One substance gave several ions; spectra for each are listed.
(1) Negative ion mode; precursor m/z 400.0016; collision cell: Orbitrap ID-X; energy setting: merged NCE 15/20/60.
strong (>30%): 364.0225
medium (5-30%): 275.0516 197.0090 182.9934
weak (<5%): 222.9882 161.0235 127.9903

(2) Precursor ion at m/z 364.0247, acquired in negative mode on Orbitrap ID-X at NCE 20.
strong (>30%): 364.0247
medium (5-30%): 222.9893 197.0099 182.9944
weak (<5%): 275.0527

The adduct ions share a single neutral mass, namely 365.0322 from 400.0016 as [M+Cl]-, 365.0320 from 364.0247 as [M-H]-.
FORMULA: C14H12Cl2F3N3O
FRAGMENTS: from the [M-H]- precursor, 222.9893 C7H3ClF3N2O-, 197.0099 C6H5ClF3N2-, 182.9944 C5H3ClF3N2-
SMILES: Cc1cccc(NC(=O)Cn2nc(C(F)(F)F)c(Cl)c2C)c1Cl
NAME: N-(2-chloro-3-methylphenyl)-2-[4-chloro-5-methyl-3-(trifluoromethyl)-1H-pyrazol-1-yl]acetamide
